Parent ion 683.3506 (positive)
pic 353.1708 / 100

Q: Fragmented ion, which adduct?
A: [2M+Na]+
Q: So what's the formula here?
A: C16H22N6O2
Q: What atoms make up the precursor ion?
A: C32H44N12NaO4+
Q: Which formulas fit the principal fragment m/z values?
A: 353.1708 C16H22N6NaO2+
Q: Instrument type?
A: Bruker timsTOF Pro 2
Q: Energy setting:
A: 40 eV
Q: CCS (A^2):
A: 252.2
